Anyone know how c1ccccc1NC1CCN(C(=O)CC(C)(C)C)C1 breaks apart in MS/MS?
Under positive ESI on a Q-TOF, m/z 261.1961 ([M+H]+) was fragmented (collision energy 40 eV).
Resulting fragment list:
mz = 70.0656 RelativeIntensity = 27
mz = 91.0546 RelativeIntensity = 9
mz = 93.0577 RelativeIntensity = 12
mz = 118.0658 RelativeIntensity = 100
mz = 134.0972 RelativeIntensity = 17
mz = 135.0924 RelativeIntensity = 39
mz = 146.0966 RelativeIntensity = 17
mz = 163.1240 RelativeIntensity = 31
CCS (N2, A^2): 164.6
